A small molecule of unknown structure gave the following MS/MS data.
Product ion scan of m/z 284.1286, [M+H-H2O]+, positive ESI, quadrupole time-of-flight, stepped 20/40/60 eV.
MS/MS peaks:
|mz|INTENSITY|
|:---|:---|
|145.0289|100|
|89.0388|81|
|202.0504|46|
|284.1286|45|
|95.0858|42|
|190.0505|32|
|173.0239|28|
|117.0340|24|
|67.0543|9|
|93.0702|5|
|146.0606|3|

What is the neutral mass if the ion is [M+H-H2O]+? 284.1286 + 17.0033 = 301.1319 Da.
Exam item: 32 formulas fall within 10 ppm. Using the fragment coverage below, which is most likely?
C8H21FN5O4P +1.2 ppm, 72%
C17H19NO4 +1.6 ppm, 100%
C11H20N5O3P +5.0 ppm, 71%
C10H16FN7O3 +6.7 ppm, 71%
Fragment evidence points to C17H19NO4; deviation +1.6 ppm, 9 rings plus double bonds.
So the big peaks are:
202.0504 C11H8NO3+, loss of C6H10
190.0505 C10H8NO3+, loss of C7H10
173.0239 C10H5O3+, loss of C7H13N
145.0289 C9H5O2+, loss of C8H13NO
95.0858 C7H11+, loss of C10H7NO3
Hence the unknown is O=C(NCC1CCCC(O)C1)c1cc2ccccc2c(=O)o1, corresponding to C17H19NO4.
